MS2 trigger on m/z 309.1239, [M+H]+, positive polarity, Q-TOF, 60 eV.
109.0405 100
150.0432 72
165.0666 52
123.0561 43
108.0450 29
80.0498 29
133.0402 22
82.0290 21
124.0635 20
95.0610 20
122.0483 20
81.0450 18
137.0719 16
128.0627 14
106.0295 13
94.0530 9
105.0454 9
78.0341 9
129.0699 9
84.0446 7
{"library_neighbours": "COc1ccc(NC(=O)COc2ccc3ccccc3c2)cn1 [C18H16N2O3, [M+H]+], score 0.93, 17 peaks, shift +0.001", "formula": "C18H16N2O3", "smiles": "COc1ccc(NC(=O)COc2cccc3ccccc23)cn1"}
